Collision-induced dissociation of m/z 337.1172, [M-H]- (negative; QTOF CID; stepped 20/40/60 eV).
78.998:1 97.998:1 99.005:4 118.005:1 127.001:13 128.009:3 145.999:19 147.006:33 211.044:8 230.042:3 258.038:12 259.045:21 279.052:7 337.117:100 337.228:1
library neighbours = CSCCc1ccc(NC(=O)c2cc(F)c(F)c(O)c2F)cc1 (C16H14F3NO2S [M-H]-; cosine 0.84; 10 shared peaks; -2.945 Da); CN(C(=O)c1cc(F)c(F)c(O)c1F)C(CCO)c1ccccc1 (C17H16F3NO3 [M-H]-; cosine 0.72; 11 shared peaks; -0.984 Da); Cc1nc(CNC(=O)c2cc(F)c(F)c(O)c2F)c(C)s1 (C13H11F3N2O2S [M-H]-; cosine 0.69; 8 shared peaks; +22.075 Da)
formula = C17H17F3N2O2
precursor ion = C17H16F3N2O2-
fragments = 259.045 C14H7F2NO2-; 258.038 C14H6F2NO2-; 147.006 C6H2F3O-; 145.999 C6HF3O-; 127.001 C6HF2O-
name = N-{4-[2-(dimethylamino)ethyl]phenyl}-2,4,5-trifluoro-3-hydroxybenzamide
smiles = CN(C)CCc1ccc(NC(=O)c2cc(F)c(F)c(O)c2F)cc1
